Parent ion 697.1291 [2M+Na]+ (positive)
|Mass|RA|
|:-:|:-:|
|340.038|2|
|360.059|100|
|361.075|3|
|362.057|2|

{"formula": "C15H13F2N3O2S", "instrument": "Bruker timsTOF Pro 2", "collision_energy": "20/40/60 eV combined", "ccs": "243.3"}
